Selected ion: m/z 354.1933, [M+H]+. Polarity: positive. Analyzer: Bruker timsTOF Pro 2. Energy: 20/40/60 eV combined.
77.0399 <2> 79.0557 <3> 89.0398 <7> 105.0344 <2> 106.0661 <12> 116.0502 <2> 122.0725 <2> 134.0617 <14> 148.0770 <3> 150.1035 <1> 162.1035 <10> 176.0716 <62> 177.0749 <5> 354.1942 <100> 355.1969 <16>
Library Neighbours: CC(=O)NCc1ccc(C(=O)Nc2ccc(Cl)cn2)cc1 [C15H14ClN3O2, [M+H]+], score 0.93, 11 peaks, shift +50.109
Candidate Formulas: C19H23N5O2 (+2.4 ppm), C11H27N7O4S (+4.2 ppm), C14H29FN3O4P (-5.5 ppm), C14H21F2N9 (-7.9 ppm), C13H28ClN5O4 (+8.6 ppm); 33 CHNOPSFCl formulas within 10 ppm
Formula: C19H23N5O2
Precursor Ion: C19H24N5O2+
Diagnostic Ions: 77.0399 = phenyl
Smiles: CC(=O)NCc1ccc(C(=O)NCc2nnc(C3CC3)n2C2CC2)cc1
